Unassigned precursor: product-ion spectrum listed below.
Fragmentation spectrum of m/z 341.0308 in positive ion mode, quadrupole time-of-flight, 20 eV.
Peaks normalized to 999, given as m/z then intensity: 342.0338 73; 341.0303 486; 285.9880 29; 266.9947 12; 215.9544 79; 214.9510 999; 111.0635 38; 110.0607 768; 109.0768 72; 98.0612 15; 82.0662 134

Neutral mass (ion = [M+H]+): 341.0308 - 1.0073 = 340.0235 Da.
Elemental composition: C14H14BrFN2O2, +3.7 ppm, RDBE 8.
The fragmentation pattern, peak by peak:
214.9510 C8H5BrFO+, loss of C6H10N2O
82.0662 C5H8N+, loss of C9H7BrFNO2
Note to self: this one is CCc1nc(CNC(=O)c2c(F)ccc(Br)c2C)co1, C14H14BrFN2O2.
Isomers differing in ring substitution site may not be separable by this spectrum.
